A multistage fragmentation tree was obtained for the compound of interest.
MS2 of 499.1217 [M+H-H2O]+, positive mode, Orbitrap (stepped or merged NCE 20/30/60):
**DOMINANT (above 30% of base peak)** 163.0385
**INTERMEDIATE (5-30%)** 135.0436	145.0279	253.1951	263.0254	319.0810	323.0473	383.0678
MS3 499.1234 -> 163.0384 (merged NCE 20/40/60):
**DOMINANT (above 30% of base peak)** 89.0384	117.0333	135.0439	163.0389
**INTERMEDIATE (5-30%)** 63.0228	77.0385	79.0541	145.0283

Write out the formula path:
C25H23O11+ -(C16H16O8)-> C9H7O3+
Anyone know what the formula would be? C25H24O12
Based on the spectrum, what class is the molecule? Organic oxygen compounds > Organooxygen compounds
NP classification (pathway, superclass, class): Shikimates and Phenylpropanoids; Phenylpropanoids (C6-C3)
Q: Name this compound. 1,4-Dicaffeoylquinic acid
Structure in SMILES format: C(=CC(=O)OC1C(O)CC(OC(=O)C=Cc2ccc(O)c(O)c2)(C(=O)O)CC1O)c1ccc(O)c(O)c1
Primary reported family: Asteraceae
